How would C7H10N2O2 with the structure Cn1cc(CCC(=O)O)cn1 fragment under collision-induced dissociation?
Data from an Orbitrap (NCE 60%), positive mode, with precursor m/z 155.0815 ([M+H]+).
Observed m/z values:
mz,intensity,formula
41.0385,4,C3H5+
42.0337,29,
54.0336,23,
55.0414,4,
59.0489,3,C3H7O+
68.0491,12,
69.0444,23,C3H5N2+
81.0442,2,C4H5N2+
95.0600,100,C5H7N2+
109.0758,4,C6H9N2+
